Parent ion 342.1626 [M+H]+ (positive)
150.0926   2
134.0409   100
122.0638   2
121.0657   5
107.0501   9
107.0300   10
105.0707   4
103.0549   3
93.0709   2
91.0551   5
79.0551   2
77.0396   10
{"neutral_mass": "341.1540", "candidate_formulas": "C11H19N9O4 (-2.0 ppm), C12H20FN9S (+2.0 ppm), C20H24NO2P (+2.5 ppm), C19H20FN3O2 (+4.0 ppm), C15H29Cl2NO3 (+8.4 ppm); 45 CHNOPSFCl formulas within 10 ppm", "formula": "C19H20FN3O2", "fragments": "134.0409 C8H5FN+, 107.0300 C7H4F+", "smiles": "CC(=O)NCc1ccc(C2CCCN2Cc2ccc(C#N)cc2F)o1", "instrument": "Bruker timsTOF Pro 2", "collision_energy": "60 eV"}
